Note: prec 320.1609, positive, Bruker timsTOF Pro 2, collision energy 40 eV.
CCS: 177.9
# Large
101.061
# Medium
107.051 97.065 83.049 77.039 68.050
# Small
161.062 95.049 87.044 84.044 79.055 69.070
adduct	[M+H]+
neutral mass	319.1532
formula	C16H21N3O4
rdbe	8
groups	alcohol; benzene ring
smiles	OCc1ccc(OCc2cn(CC3(O)CCCOC3)nn2)cc1
